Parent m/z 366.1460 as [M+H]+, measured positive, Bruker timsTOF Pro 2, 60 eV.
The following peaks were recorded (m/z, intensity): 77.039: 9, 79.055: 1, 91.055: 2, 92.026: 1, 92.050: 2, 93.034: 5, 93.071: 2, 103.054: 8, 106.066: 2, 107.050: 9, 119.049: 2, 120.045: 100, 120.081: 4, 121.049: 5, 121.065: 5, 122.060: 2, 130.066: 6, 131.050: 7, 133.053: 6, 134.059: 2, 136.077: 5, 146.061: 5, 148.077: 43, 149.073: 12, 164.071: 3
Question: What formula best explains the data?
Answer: C20H19N3O4
Question: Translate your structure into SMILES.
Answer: o1nc(-c2cccc(OC)c2)nc1CCN1C(=O)C(C)Oc2ccccc21
